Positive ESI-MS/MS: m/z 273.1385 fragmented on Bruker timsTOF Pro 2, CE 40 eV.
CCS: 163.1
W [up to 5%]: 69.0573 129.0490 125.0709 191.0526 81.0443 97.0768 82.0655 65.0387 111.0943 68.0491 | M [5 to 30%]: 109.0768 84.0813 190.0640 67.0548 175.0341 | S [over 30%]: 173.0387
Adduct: [M+H]+
Formula: C11H20N4O2S
Smiles: CCn1cc(S(=O)(=O)NC(CN)C2CC2)nc1C
